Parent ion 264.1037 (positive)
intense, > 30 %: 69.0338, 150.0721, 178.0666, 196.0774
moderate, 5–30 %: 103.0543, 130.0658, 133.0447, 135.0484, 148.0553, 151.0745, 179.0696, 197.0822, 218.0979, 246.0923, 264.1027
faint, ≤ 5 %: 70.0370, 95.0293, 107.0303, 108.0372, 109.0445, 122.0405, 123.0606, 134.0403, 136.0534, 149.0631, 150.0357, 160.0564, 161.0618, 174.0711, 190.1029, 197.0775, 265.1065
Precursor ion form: [M+H]+. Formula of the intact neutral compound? C14H14FNO3. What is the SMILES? O=C(O)C1Cc2cc(F)ccc2N(C(=O)C2CC2)C1. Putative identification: 1-cyclopropanecarbonyl-6-fluoro-1,2,3,4-tetrahydroquinoline-3-carboxylic acid. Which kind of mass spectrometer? Bruker timsTOF Pro 2. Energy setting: 20/40/60 eV combined. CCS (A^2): 153.7.
